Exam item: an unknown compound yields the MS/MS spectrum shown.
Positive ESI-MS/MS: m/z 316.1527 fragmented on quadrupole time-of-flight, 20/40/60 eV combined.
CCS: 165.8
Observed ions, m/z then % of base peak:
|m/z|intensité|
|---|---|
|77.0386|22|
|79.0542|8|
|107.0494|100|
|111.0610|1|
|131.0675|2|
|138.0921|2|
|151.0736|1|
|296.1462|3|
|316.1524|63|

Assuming [M+H]+, what neutral mass results? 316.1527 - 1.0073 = 315.1454 Da.
Candidates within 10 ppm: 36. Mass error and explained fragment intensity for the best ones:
C11H18FN7O3 -0.3 ppm, 100%
C16H20F3NO2 +2.6 ppm, 100%
C19H19F2NO +6.2 ppm, 99%
Fragment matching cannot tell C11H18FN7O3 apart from C16H20F3NO2; the correct formula is C16H20F3NO2 (+2.6 ppm, RDBE 6).
Sub-formulas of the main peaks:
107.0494 C7H7O+, loss of C9H14F3NO
79.0542 C6H7+, loss of C10H14F3NO2
77.0386 C6H5+, loss of C10H16F3NO2; phenyl
Suggested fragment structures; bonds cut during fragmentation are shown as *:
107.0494 *Cc1cccc(O)c1
77.0386 *c1cccc(*)c1
Solution: N-[(3-hydroxyphenyl)methyl]-N-methyl-2-(trifluoromethyl)cyclohexane-1-carboxamide (C16H20F3NO2), SMILES CN(Cc1cccc(O)c1)C(=O)C1CCCCC1C(F)(F)F.
